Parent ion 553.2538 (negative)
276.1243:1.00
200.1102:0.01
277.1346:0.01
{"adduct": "[2M-H]-", "neutral_mass": "277.1314", "formula": "C15H19NO4", "fragments": "276.1243 C15H18NO4-", "groups": "carboxylic acid, amide, methoxy, benzene ring, piperidine", "smiles": "COCc1ccccc1C(=O)N1CCCC(C(=O)O)C1", "instrument": "Bruker timsTOF Pro 2", "collision_energy": "20 eV", "ccs": "230.5"}
